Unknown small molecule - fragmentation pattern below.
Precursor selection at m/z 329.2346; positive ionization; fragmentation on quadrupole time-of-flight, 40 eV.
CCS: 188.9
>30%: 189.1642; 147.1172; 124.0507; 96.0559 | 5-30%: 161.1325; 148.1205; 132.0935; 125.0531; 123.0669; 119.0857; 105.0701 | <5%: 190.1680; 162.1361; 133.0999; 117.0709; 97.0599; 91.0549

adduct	[M+H]+
formula	C19H28N4O
groups	amide; benzene ring
smiles	CC(C)(C)c1ccc(C(C)(C)CNC(=O)CCc2nnc[nH]2)cc1
